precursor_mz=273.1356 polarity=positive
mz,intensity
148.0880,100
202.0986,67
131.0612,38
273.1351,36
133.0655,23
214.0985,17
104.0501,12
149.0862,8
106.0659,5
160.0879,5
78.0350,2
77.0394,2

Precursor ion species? [M+H]+. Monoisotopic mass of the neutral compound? 272.1273. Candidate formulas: C9H19F3N4S (+0.3 ppm), C14H16N4O2 (+3.7 ppm), C11H22F2O3S (+9.4 ppm); 20 CHNOPSFCl formulas within 10 ppm. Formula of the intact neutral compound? C14H16N4O2. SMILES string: C1(c2nc(-c3ncccc3CC)no2)CN(C(C)=O)C1. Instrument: Bruker timsTOF Pro 2. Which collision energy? 20/40/60 eV combined. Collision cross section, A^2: 161.7.
